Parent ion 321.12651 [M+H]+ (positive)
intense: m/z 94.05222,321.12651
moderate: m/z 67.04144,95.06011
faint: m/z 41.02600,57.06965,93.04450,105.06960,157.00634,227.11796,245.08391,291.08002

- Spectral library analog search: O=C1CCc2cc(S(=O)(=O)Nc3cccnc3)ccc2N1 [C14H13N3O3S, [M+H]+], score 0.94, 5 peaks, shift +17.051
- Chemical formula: C16H20N2O3S
- Top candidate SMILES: COc1ccc(C(C)(C)C)cc1S(=O)(=O)Nc1cccnc1
- Which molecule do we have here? 5-tert-butyl-2-methoxy-N-pyridin-3-ylbenzenesulfonamide
- MS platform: Orbitrap ID-X, MSn scans merged into one pseudo-MS2
- CE: merged NCE 15/20/40/45/60
